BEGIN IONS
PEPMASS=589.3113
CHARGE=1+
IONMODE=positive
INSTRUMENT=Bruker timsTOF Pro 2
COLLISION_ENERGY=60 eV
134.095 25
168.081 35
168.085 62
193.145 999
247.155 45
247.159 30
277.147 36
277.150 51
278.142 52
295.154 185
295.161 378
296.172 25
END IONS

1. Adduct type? [2M+H]+
2. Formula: C14H22N4OS
3. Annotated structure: CSC(C)C(=O)N1CCC(c2nnc3n2CCC3)CC1
